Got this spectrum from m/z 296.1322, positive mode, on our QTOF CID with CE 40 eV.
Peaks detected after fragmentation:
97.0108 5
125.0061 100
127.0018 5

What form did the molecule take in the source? [M+H]+. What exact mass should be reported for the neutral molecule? 295.1242. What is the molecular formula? C15H21NO3S. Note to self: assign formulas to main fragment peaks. 125.0061 C6H5OS+; 97.0108 C5H5S+. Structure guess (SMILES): CCOC(=O)C1(NC(=O)c2sccc2C)CCCCC1. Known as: ethyl 1-(3-methylthiophene-2-amido)cyclohexane-1-carboxylate.
